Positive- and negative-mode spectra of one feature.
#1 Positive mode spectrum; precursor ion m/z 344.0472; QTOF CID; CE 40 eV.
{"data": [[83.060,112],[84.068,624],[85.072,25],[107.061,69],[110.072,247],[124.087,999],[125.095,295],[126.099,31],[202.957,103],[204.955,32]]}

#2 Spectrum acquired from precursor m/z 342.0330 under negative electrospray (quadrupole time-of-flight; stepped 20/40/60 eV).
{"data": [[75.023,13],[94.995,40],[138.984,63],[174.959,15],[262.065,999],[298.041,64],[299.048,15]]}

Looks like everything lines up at 343.0399 from 344.0472 as [M+H]+, 343.0403 from 342.0330 as [M-H]- neutral.
1. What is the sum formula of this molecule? C13H14ClN3O4S
2. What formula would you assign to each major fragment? from the [M-H]- precursor, 298.041 C12H13ClN3O2S-; 262.065 C12H12N3O2S-; 138.984 C6H3O2S-
3. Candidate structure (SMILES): Cc1nn(C)c(C)c1NS(=O)(=O)c1ccc(Cl)c(C(=O)O)c1
